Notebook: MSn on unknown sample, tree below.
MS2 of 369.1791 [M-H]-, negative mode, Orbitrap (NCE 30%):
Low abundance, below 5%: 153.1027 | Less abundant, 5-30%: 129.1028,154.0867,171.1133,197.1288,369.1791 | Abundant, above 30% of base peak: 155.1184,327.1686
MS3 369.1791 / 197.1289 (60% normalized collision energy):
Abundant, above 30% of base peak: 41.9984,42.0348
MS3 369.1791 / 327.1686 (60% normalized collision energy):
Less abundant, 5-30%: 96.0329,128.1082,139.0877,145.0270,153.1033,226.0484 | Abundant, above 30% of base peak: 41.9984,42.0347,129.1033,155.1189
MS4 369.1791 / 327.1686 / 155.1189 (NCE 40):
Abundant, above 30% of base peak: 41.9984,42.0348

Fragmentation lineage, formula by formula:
C19H24F3N2O2-, minus C9H7F3 gives C10H17N2O2-
C19H24F3N2O2-, minus C2H2O gives C17H22F3N2O-, minus C9H7F3 gives C8H15N2O-
FORMULA	C19H25F3N2O2
SMILES	CCC(C)C(NC(C)=O)C(=O)NC1CC(c2ccc(C(F)(F)F)cc2)C1
